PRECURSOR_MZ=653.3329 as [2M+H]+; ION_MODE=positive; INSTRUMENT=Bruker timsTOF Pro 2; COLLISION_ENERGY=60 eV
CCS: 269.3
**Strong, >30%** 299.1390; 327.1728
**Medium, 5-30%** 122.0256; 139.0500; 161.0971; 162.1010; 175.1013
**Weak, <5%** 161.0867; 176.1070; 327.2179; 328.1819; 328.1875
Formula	C19H22N2O3
Fragments	299.1390 C17H19N2O3+, 176.1070 C11H14NO+, 161.0971 C11H13O+, 122.0256 C6H4NO2+
Smiles	CCOc1cc(C(=O)N2CCC(c3ccc(OC)cc3)C2)ccn1
